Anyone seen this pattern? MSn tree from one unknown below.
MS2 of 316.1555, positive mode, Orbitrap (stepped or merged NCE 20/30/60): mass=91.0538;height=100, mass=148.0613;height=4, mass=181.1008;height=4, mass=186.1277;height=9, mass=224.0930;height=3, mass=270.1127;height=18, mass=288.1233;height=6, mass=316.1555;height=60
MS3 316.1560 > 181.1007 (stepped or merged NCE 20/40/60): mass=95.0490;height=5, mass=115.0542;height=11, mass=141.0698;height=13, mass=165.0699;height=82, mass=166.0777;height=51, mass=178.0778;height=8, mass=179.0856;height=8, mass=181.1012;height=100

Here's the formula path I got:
C19H18N5+ -(C5H5N5)-> C14H13+
Anyone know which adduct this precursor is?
[M+H]+
Empirical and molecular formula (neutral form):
C19H17N5
What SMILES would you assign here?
N#Cc1cnc(N(Cc2ccccc2)Cc2ccccc2)nc1N
